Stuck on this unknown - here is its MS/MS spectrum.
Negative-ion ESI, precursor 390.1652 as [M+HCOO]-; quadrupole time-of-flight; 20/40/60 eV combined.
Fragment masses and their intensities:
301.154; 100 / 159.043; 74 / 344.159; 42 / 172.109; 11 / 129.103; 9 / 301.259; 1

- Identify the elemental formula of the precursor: C17H23F3N3O4-
- Major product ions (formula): 344.159 C16H21F3N3O2-, 301.154 C15H20F3N2O-, 172.109 C7H14N3O2-, 159.043 C8H6F3-, 129.103 C6H13N2O-
- Elemental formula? C16H22F3N3O2
- What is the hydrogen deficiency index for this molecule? 6
- Tentative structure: CC(C)CC(NC(N)=O)C(=O)NCCc1ccc(C(F)(F)F)cc1
